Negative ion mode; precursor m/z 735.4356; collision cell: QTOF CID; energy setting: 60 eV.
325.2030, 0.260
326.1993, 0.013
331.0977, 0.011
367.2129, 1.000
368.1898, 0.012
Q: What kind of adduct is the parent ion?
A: [2M-H]-
Q: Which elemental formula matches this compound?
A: C21H28N4O2
Q: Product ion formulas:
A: 367.2129 C21H27N4O2-, 325.2030 C19H25N4O-
Q: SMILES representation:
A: CC(=O)N1CCC(C(=O)Nc2cc(C(C)(C)C)nn2-c2cccc(C)c2)C1
